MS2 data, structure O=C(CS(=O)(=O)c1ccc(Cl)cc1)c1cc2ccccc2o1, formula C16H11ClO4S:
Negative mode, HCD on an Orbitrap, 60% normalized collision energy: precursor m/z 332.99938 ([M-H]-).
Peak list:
214.95661	100	C8H4ClO3S-
117.03393	41	C8H5O-
126.99492	37
166.98965	21
197.95382	9	C8H3ClO2S-
150.99487	5
60.97475	5	CHOS-
174.03126	4
178.97984	3	C8H3O3S-
158.03650	2	C10H6O2-
